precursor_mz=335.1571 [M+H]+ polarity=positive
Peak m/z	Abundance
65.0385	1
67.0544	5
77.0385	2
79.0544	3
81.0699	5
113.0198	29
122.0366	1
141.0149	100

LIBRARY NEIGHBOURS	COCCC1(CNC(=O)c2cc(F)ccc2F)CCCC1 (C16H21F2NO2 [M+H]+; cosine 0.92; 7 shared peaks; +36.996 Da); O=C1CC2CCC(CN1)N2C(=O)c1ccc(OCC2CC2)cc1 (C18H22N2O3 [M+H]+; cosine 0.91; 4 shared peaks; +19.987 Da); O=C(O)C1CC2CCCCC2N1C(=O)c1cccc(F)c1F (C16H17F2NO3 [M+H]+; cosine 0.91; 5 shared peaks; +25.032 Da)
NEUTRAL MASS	334.1493
FORMULA	C18H20F2N2O2
FRAGMENTS	141.0149 C7H3F2O+; 113.0198 C6H3F2+; 67.0544 C5H7+
GROUPS	amide, benzene ring, piperazine, aryl fluoride
SMILES	O=C(CC1C=CCC1)N1CCN(C(=O)c2ccc(F)cc2F)CC1
INSTRUMENT	Bruker timsTOF Pro 2
COLLISION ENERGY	60 eV
CCS	179.7
